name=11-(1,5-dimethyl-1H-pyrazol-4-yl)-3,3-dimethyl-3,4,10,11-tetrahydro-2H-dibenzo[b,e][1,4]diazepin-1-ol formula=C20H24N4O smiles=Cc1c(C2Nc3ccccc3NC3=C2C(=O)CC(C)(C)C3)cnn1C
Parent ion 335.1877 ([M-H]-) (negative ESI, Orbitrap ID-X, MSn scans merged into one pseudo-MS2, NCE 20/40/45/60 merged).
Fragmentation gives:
# >30%
131.0613 [C8H7N2-] / 335.1876 [C20H23N4O-]
# 5-30%
130.0536 [C8H6N2-] / 239.1188 [C15H15N2O-]
# <5%
107.0612 [C6H7N2-] / 223.0877 [C14H11N2O-] / 317.1770 [C20H21N4-]
